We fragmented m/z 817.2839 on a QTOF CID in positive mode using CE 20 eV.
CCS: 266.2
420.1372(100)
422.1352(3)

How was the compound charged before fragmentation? [2M+Na]+
Predicted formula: C18H24FN3O4S
